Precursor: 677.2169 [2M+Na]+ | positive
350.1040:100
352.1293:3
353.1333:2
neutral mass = 327.1140
formula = C15H21NO5S
fragments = 350.1040 C15H21NNaO5S+
rdbe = 6
smiles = O=S(=O)(NC1CCCC(CO)C1)c1cccc2c1OCCO2
instrument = Bruker timsTOF Pro 2
collision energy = 20/40/60 eV combined
ccs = 256.4
